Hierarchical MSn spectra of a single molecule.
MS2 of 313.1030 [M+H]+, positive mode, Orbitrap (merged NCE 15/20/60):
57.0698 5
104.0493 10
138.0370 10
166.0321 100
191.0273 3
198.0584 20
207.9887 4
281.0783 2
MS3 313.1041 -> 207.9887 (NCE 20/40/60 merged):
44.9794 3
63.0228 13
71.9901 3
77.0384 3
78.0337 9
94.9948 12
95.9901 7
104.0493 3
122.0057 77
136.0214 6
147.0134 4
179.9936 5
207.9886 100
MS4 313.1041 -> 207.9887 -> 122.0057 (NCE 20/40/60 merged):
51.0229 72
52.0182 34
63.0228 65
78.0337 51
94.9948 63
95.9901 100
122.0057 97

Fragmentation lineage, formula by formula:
C14H21N2O2S2+ -(C5H15NO)-> C9H6NOS2+ -(C3H2OS)-> C6H4NS+
1. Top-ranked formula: C14H20N2O2S2
2. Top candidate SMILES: CCCCNC(=S)Nc1sc2c(c1C(=O)OC)CCC2
